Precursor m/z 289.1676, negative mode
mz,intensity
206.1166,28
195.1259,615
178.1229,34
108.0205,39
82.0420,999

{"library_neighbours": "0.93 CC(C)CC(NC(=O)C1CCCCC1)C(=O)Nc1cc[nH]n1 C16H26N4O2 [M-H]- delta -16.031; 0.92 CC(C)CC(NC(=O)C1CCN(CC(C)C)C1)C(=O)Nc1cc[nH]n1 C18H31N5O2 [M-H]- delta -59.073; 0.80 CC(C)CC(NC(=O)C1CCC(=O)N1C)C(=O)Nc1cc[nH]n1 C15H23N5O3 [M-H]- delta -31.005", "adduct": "[M-H]-", "neutral_mass": "290.1743", "formula": "C15H22N4O2", "name": "2-[(cyclopent-3-en-1-yl)formamido]-4-methyl-N-(1H-pyrazol-3-yl)pentanamide", "smiles": "CC(C)CC(NC(=O)C1CC=CC1)C(=O)Nc1cc[nH]n1", "instrument": "Bruker timsTOF Pro 2", "collision_energy": "40 eV", "ccs": "174.3"}
